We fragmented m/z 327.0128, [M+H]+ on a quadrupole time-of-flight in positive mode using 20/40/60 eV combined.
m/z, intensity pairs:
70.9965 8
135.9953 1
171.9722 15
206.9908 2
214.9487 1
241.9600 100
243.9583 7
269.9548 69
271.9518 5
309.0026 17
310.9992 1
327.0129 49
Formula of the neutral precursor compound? C14H12Cl2N2OS. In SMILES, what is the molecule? O=C(Cc1csc(-c2ccc(Cl)cc2Cl)n1)NC1CC1.
